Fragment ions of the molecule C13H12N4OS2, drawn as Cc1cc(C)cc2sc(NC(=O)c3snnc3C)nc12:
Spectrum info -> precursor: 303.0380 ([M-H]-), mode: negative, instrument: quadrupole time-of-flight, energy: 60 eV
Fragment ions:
[215.0639,0.09] [176.0379,0.02] [162.0384,0.89] [C9H8NS-] [161.0298,0.02] [C9H7NS-] [70.9968,1.00]
CCS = 171.1
